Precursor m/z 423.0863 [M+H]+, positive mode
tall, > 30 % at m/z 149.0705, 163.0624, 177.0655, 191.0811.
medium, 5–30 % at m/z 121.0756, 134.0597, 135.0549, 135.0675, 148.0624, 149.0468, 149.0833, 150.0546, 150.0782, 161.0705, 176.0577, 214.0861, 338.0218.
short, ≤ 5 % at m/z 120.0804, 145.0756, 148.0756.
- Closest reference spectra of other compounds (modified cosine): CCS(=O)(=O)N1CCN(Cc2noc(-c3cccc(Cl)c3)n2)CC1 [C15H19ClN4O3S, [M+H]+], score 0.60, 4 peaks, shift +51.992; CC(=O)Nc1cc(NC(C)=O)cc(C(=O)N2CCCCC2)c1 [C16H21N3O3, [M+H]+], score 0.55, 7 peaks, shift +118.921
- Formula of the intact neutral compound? C20H20Cl2N2O4
- Note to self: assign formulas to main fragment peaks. 214.0861 C13H12NO2+; 191.0811 C10H11N2O2+; 177.0655 C9H9N2O2+; 176.0577 C9H8N2O2+; 161.0705 C9H9N2O+; 150.0782 C8H10N2O+; 149.0705 C8H9N2O+; 134.0597 C8H8NO+
- Assign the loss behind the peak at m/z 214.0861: C7H9Cl2NO2
- Connectivity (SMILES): CN1C(=O)C(C)(C)COc2cc(NC(=O)COc3ccc(Cl)cc3Cl)ccc21
- Instrument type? Orbitrap ID-X
- Energy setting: NCE 60
